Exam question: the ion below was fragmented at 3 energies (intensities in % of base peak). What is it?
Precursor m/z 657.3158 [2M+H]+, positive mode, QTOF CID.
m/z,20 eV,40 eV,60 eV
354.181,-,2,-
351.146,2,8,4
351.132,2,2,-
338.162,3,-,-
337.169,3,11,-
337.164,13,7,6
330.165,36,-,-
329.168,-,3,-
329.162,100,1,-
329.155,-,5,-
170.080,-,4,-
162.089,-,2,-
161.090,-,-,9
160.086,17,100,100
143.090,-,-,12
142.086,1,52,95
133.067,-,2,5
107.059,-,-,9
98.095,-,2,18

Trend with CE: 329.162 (C17H21N4O3+) dominant early, 160.086 (C9H10N3+) dominant late.
fragments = 329.162 C17H21N4O3+; 160.086 C9H10N3+
formula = C17H20N4O3
name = methyl N-(1-{[4-(1H-pyrazol-3-yl)phenyl]carbamoyl}cyclopentyl)carbamate
smiles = COC(=O)NC1(C(=O)Nc2ccc(-c3cc[nH]n3)cc2)CCCC1
